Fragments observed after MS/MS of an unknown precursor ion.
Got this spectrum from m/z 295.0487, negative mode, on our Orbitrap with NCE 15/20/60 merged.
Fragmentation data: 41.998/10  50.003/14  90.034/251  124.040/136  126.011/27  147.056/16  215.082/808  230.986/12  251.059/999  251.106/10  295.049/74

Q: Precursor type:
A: [M-H]-
Q: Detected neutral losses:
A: CO2 (carbon dioxide) to 251.059
Q: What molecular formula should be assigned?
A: C13H13ClN2O4
Q: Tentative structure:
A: O=C(CNC(=O)C1CC1)Nc1ccc(Cl)c(C(=O)O)c1
